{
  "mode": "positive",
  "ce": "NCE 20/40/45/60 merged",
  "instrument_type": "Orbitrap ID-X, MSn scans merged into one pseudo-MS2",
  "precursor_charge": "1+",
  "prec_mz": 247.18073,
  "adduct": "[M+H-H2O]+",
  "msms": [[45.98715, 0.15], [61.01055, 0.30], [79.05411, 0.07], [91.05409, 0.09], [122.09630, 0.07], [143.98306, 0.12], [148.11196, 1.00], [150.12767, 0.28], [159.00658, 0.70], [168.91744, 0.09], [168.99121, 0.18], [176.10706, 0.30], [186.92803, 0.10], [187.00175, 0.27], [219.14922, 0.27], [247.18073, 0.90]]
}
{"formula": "C15H24N2O2", "precursor_ion": "C15H23N2O+", "fragments": "219.14922 C13H19N2O+; 176.10706 C11H14NO+; 150.12767 C10H16N+; 148.11196 C10H14N+; 122.09630 C8H12N+", "class": "Matrine alkaloids", "np_class": "Alkaloids; Lysine alkaloids; Quinolizidine alkaloids", "name": "Oxymatrine", "smiles": "C1CC2C3CCCC(=O)N3CC3CCC[N+]([O-])(C1)C32", "main_family": "Fabaceae"}
